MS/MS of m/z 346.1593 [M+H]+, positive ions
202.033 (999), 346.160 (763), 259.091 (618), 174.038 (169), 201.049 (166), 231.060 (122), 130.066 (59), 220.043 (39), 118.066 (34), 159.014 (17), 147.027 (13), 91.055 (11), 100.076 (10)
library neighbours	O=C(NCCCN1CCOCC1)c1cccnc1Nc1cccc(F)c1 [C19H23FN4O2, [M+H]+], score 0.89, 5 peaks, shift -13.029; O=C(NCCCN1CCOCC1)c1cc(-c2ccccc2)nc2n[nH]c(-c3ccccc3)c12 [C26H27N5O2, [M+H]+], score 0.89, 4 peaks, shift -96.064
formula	C18H23N3O2S
precursor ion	C18H24N3O2S+
fragments	259.091 C14H15N2OS+, 231.060 C12H11N2OS+, 202.033 C11H8NOS+, 201.049 C11H9N2S+, 174.038 C10H8NS+
smiles	C(CCNC(=O)c1csc(-c2ccc(C)cc2)n1)N1CCOCC1
instrument	Bruker timsTOF Pro 2
collision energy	stepped 20/40/60 eV
ccs	187.9
